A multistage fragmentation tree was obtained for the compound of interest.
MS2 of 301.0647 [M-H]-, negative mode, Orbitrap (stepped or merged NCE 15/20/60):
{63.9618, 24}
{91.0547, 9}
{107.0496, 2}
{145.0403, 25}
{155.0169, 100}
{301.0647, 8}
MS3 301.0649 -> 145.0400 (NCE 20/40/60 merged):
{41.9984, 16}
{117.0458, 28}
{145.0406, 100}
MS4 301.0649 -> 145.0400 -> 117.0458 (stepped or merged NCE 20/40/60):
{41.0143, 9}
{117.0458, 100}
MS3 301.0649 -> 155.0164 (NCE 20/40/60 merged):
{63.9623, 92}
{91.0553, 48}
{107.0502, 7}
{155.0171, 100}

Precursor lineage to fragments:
C15H13N2O3S- -(C7H8O2S)-> C8H5N2O- -(CO)-> C7H5N2-
C15H13N2O3S- -(C8H6N2O)-> C7H7O2S-
formula	C15H14N2O3S
smiles	Cc1ccc(S(=O)(=O)N2C(=O)CNc3ccccc32)cc1
